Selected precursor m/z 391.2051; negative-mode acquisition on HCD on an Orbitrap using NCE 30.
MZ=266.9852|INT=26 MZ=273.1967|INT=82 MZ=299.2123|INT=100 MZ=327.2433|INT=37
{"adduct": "[M-H]-", "formula": "C21H32N2O3S", "fragments": "327.2433 C21H31N2O-, 299.2123 C19H27N2O-, 273.1967 C17H25N2O-", "smiles": "CC(C)(C)c1ccc(C2(NC(=O)CN3CCS(=O)(=O)CC3)CCCC2)cc1"}
